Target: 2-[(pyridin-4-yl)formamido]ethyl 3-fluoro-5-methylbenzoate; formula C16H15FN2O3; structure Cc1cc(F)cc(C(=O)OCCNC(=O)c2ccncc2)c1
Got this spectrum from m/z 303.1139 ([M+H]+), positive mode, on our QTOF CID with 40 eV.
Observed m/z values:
78.034:0.11, 79.042:0.23, 93.057:0.05, 94.065:0.37, 104.050:0.03, 106.029:0.23, 109.045:0.25, 121.077:1.00, 123.056:0.03, 137.040:0.65, 149.072:0.18, 181.067:0.14
CCS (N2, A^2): 179.2
